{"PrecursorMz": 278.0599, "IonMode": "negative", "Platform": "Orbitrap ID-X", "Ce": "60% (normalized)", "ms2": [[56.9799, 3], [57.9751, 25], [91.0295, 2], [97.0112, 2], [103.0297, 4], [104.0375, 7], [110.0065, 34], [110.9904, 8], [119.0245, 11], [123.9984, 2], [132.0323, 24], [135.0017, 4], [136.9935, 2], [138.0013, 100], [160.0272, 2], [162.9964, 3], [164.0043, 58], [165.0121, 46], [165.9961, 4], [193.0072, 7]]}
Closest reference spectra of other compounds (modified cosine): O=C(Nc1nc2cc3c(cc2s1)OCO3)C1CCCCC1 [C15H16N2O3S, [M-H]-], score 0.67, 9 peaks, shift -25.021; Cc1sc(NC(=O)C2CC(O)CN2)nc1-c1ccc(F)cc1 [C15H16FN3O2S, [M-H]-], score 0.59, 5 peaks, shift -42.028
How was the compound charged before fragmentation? [M-H]-
Formulas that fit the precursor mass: C12H13N3O3S (-2.1 ppm), C6H16Cl2FN5O2 (+2.4 ppm), C20H9NO (-4.4 ppm); 21 CHNOPSFCl formulas within 5 ppm
Give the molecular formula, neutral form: C12H13N3O3S
Can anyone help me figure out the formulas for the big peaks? 193.0072 C8H5N2O2S-; 165.9961 C7H4NO2S-; 165.0121 C7H5N2OS-; 164.0043 C7H4N2OS-; 138.0013 C6H4NOS-
Q: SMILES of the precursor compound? CC(C)NC(=O)Nc1nc2cc3c(cc2s1)OCO3
